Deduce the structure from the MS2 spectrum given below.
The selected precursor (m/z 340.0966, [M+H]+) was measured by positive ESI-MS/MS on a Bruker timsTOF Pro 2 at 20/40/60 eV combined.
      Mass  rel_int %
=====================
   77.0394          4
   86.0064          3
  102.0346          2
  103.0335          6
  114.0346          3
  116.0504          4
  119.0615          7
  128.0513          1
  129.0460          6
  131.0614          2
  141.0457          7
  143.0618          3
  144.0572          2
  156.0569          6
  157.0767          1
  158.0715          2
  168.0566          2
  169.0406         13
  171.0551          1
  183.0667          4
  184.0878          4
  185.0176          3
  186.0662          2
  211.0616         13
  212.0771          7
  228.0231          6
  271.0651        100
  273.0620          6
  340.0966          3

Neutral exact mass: 339.0902. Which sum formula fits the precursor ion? C15H14N7OS+. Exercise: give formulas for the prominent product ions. 211.0616 C11H7N4O+, 183.0667 C10H7N4+, 77.0394 C6H5+. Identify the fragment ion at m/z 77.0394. C6H5+. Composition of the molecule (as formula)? C15H13N7OS. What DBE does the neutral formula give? 13. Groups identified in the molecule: thioether; benzene ring; pyrazole; pyrimidine. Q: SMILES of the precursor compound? O=c1[nH]c(SCCn2cncn2)nc2c1cnn2-c1ccccc1.
